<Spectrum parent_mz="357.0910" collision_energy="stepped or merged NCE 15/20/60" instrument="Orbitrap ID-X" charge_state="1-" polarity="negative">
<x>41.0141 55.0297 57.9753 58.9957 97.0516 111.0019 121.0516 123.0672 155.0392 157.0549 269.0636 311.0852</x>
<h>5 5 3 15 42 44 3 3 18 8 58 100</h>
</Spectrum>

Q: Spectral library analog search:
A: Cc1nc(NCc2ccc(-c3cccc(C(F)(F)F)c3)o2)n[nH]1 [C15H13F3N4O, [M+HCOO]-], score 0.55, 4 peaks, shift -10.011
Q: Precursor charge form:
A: [M+HCOO]-
Q: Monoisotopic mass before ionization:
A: 312.0939
Q: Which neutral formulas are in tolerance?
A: C15H10F2N6 (-2.3 ppm), C10H16N8S2 (-3.6 ppm), C18H17O3P (+4.1 ppm); 29 CHNOPSFCl formulas within 5 ppm
Q: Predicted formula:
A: C10H16N8S2
Q: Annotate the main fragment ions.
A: 311.0852 C10H15N8S2-, 269.0636 C9H13N6S2-, 111.0019 C4H3N2S-
Q: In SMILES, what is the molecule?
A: CN=C(NC#N)NCCSCc1csc(N=C(N)N)n1
Q: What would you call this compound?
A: Tiotidine
